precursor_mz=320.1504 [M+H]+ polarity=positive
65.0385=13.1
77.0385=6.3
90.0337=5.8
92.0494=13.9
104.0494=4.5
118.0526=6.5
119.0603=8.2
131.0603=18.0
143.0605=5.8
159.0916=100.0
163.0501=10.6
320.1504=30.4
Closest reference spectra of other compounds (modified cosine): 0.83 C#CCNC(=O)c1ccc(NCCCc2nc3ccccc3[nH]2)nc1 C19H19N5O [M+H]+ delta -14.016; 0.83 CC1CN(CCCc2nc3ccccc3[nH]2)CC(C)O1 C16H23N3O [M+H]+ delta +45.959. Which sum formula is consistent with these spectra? C18H17N5O. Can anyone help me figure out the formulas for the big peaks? 159.0916 C10H11N2+, 143.0605 C9H7N2+, 131.0603 C8H7N2+, 119.0603 C7H7N2+, 118.0526 C7H6N2+, 77.0385 C6H5+. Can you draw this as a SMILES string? Cn1c(CCNC(=O)c2cn3ccccc3n2)nc2ccccc21. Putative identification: N-[2-(1-METHYL-1H-1,3-BENZODIAZOL-2-YL)ETHYL]IMIDAZO[1,2-A]PYRIDINE-2-CARBOXAMIDE. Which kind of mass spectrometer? Orbitrap ID-X, MSn scans merged into one pseudo-MS2. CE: NCE 20/30/40/45/60 merged.
